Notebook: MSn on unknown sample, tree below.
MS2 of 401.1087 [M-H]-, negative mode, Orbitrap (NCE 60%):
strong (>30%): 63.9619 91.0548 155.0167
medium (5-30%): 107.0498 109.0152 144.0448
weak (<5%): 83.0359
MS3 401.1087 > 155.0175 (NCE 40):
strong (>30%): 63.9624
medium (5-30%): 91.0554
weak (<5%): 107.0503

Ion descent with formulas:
C19H18FN4O3S- -(C12H11FN4O)-> C7H7O2S-
Formula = C19H19FN4O3S
Smiles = c1cc(C)ccc1S(=O)(=O)CCC(=O)Nc1ncn(Cc2cccc(F)c2)n1
